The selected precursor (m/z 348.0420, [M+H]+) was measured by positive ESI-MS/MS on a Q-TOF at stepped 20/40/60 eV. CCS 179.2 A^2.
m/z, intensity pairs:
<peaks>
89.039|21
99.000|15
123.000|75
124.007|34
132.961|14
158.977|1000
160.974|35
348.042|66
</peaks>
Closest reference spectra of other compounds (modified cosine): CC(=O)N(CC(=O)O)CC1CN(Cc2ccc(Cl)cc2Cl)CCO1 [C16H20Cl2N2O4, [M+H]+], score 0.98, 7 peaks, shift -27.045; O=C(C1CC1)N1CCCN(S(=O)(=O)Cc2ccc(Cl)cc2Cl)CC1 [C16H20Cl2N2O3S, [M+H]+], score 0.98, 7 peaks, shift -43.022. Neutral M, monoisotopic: 347.0341. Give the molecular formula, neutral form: C15H11Cl2N5O. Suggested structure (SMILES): N#CCCn1cnc2c(cnn2Cc2ccc(Cl)cc2Cl)c1=O.
